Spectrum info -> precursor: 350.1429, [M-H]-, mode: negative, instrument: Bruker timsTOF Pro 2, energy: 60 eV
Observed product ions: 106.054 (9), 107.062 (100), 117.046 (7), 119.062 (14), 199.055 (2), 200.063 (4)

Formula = C19H18FN5O
Name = 6-fluoro-4-({[(2R,3S)-2-(1H-imidazol-2-yl)oxolan-3-yl]methyl}amino)-8-methylquinoline-3-carbonitrile
Smiles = Cc1cc(F)cc2c(NCC3CCOC3c3ncc[nH]3)c(C#N)cnc12
